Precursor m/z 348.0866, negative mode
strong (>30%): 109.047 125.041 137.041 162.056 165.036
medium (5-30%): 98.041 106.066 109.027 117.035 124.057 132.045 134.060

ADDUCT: [M-H]-
FORMULA: C15H15F4NO4
GROUPS: carboxylic acid; amide; benzene ring; pyrrolidine; trifluoromethyl; aryl fluoride
SMILES: Cc1ccc(F)c(OCC(=O)N2CCC(C(=O)O)(C(F)(F)F)C2)c1
NAME: 1-[2-(2-fluoro-5-methylphenoxy)acetyl]-3-(trifluoromethyl)pyrrolidine-3-carboxylic acid
INSTRUMENT: Bruker timsTOF Pro 2
COLLISION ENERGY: 40 eV
CCS: 169.0
